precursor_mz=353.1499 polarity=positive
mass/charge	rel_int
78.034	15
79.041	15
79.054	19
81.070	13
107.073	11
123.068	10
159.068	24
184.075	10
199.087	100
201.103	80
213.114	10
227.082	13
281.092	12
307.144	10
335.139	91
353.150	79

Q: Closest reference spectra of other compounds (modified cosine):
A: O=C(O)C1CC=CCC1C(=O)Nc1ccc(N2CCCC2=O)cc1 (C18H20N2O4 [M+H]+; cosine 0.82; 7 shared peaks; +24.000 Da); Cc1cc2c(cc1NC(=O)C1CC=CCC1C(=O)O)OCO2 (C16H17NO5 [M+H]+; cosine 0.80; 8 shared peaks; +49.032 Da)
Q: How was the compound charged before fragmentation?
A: [M+H]+
Q: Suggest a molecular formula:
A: C20H20N2O4
Q: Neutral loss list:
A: H2O (water) to 335.139
Q: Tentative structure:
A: Cc1cc(NC(=O)C2CC=CCC2C(=O)O)ccc1Oc1cccnc1
Q: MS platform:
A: Bruker timsTOF Pro 2
Q: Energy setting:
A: 20/40/60 eV combined
Q: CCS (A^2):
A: 196.4
